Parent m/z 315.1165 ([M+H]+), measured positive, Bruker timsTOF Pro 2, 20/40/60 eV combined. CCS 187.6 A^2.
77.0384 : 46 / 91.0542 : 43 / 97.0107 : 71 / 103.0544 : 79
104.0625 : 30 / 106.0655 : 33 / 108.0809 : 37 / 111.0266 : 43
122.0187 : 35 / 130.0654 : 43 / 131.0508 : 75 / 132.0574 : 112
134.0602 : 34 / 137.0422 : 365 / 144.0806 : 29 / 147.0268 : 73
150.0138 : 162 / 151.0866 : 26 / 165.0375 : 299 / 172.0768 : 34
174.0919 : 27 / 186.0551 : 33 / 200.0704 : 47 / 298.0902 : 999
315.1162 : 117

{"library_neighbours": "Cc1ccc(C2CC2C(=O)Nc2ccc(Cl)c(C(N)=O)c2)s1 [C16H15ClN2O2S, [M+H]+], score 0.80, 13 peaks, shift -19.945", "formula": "C17H18N2O2S", "fragments": "298.0902 C17H16NO2S+, 165.0375 C9H9OS+, 150.0138 C8H6OS+, 137.0422 C8H9S+, 132.0574 C9H8O+", "groups": "amide; benzene ring; thiophene", "smiles": "Cc1ccc(C2CC2C(=O)Nc2cccc(C(N)=O)c2C)s1"}
